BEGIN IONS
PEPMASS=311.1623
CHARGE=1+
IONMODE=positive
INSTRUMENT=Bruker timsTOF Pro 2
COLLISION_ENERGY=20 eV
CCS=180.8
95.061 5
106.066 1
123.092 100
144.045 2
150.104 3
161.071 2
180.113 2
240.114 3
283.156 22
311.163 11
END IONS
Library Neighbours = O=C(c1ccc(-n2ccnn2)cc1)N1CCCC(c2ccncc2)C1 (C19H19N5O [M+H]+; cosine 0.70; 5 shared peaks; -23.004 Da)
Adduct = [M+H]+
Candidate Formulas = C16H18N6O (+2.6 ppm), C14H23N4O2P (-2.7 ppm), C10H20F2N6O3 (-4.7 ppm), C14H28FO2PS (+6.0 ppm); 33 CHNOPSFCl formulas within 10 ppm
Formula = C16H18N6O
Smiles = Cc1cc(CC(C)NC(=O)c2cn(-c3ccccc3)nn2)n[nH]1
